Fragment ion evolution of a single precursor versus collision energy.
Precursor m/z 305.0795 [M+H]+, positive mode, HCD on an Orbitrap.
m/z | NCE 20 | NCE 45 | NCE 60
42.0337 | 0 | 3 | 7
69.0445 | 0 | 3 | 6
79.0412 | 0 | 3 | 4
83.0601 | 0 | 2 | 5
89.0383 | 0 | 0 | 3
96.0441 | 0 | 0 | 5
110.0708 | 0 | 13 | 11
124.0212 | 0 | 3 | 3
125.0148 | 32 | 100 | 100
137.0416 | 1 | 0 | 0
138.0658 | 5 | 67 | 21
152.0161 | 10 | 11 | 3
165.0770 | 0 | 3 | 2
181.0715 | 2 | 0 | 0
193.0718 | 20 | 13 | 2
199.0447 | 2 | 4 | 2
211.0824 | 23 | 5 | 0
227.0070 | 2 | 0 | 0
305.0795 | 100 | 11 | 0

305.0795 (C14H14ClN4O2+) is most intense at low collision energy but is overtaken by 125.0148 (C7H6Cl+) at high collision energy.
{"fragments": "193.0718 C8H9N4O2+, 125.0148 C7H6Cl+", "formula": "C14H13ClN4O2", "smiles": "Cn1cnc2c1c(=O)n(Cc1ccccc1Cl)c(=O)n2C"}
